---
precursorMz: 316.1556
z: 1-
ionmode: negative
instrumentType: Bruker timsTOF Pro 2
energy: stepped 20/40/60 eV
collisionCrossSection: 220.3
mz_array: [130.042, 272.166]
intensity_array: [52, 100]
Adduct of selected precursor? [M-H]-. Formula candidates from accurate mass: C18H23NO4 (+0.5 ppm), C8H25Cl2N9 (+5.9 ppm), C9H22F3N7S (+6.1 ppm); 26 CHNOPSFCl formulas within 10 ppm. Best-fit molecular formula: C18H23NO4. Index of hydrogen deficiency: 8. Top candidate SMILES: CC(C)COC1CCN(Cc2ccc3oc(C(=O)O)cc3c2)C1. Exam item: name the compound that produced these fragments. 5-{[3-(2-methylpropoxy)pyrrolidin-1-yl]methyl}-1-benzofuran-2-carboxylic acid.
